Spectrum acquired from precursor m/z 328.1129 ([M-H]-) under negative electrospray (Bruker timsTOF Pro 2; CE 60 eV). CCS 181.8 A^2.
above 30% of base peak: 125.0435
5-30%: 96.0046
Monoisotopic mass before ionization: 329.1198. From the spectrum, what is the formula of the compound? C17H19N3O2S. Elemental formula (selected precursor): C17H18N3O2S-. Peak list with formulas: 96.0046 C5H4S-. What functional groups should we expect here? amide, benzene ring, thiazole. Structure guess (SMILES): NC(=O)c1cccc(CNC(=O)c2scnc2C2CCCC2)c1.
